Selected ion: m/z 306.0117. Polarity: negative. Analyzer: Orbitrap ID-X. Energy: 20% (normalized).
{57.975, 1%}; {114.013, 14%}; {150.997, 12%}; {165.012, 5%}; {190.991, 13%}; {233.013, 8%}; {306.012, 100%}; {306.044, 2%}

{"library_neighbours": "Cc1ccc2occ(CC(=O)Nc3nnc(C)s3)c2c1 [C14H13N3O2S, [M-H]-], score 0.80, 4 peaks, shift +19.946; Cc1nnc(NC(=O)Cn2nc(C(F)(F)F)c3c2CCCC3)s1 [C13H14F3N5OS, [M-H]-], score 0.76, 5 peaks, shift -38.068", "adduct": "[M-H]-", "formula": "C11H9N5O2S2", "groups": "amide; thiophene; pyrimidine", "smiles": "s1ccc2c(=O)n(CC(=O)Nc3nnc(C)s3)cnc12"}
